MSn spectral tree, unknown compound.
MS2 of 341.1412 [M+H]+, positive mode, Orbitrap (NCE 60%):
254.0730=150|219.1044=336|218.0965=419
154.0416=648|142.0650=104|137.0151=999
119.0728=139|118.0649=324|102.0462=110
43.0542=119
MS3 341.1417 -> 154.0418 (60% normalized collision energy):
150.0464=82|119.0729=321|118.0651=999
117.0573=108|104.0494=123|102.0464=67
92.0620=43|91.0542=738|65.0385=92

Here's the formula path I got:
C20H22ClN2O+ -(C12H13NO)-> C8H9ClN+
Based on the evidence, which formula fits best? C20H21ClN2O. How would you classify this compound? Indoles and derivatives / Indoles. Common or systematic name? N-[2-(2-chlorophenyl)-2-(1H-indol-3-yl)ethyl]-2-methylpropanamide. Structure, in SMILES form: c1[nH]c2ccccc2c1C(CNC(=O)C(C)C)c1ccccc1Cl.
